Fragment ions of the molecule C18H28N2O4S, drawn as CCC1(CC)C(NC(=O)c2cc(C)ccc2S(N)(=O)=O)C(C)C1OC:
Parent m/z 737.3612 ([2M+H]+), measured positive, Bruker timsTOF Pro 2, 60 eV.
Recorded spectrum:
strong (above 30% of base peak): 81.0706 [C6H9+] 123.1173 [C9H15+] 198.0224 [C8H8NO3S+]
medium (5-30%): 95.0863 [C7H11+] 155.1437 [C10H19O+] 215.0492
CCS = 272.2
